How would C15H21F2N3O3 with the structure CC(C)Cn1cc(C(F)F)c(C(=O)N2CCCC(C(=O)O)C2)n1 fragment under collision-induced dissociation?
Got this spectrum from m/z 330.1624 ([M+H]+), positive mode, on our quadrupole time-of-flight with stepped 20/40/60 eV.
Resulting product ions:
moz: 123.020 height: 0.05
moz: 125.015 height: 0.05
moz: 127.031 height: 0.18
moz: 145.022 height: 0.51 ion: C5H3F2N2O+
moz: 179.082 height: 0.05
moz: 183.094 height: 0.07
moz: 188.082 height: 0.04 ion: C10H10N3O+
moz: 201.084 height: 0.51 ion: C9H11F2N2O+
moz: 254.094 height: 0.11 ion: C11H13FN3O3+
moz: 310.157 height: 1.00 ion: C15H21FN3O3+
moz: 312.153 height: 0.04 ion: C15H20F2N3O2+
moz: 330.162 height: 0.17 ion: C15H22F2N3O3+
